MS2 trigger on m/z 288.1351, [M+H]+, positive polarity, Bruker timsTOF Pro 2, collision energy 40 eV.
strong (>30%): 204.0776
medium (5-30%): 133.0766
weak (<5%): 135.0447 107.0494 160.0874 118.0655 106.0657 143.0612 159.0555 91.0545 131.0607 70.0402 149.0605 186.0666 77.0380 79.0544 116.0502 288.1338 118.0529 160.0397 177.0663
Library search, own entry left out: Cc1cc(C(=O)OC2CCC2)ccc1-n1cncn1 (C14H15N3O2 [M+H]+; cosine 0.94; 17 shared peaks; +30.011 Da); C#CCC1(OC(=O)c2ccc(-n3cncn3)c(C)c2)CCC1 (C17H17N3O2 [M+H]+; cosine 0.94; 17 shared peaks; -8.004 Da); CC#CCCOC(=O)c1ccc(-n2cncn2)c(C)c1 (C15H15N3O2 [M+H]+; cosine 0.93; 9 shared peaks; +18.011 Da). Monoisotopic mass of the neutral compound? 287.1270. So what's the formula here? C15H17N3O3. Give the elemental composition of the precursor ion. C15H18N3O3+. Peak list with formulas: 204.0776 C10H10N3O2+, 135.0447 C8H7O2+, 107.0494 C7H7O+. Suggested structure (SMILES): Cc1cc(C(=O)OCC2CCCO2)ccc1-n1cncn1.
